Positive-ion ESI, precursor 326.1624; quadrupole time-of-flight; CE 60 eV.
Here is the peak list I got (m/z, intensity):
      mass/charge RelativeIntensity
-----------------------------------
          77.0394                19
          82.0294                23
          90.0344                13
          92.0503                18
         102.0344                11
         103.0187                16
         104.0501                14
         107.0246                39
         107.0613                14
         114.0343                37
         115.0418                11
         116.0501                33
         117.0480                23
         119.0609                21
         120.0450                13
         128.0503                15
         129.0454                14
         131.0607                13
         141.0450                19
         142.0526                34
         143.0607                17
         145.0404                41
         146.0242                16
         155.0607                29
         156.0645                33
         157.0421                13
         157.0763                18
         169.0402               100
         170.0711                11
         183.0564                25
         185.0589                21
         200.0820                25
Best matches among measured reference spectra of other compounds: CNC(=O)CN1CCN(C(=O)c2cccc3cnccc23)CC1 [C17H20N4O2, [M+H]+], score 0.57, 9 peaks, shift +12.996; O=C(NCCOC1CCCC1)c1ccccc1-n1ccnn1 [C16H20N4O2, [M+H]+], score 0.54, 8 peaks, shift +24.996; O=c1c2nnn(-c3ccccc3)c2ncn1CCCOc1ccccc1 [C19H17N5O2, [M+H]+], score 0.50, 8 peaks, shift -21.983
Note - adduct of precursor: [M+H]+
Candidate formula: C17H19N5O2
Moieties: amide, aniline nitrogen, benzene ring, pyrimidine
Canonical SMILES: CCC(C)NC(=O)c1ccc(Nc2ncnc3onc(C)c23)cc1
